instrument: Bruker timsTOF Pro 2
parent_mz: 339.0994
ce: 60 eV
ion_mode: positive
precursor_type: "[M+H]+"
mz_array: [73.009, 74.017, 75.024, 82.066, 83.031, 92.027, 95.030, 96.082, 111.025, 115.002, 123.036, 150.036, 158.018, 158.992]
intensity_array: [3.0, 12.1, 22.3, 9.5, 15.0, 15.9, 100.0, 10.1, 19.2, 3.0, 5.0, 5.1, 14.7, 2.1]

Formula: C13H17F3N2O3S
Smiles: NCC1CCN(S(=O)(=O)c2ccccc2OC(F)(F)F)CC1
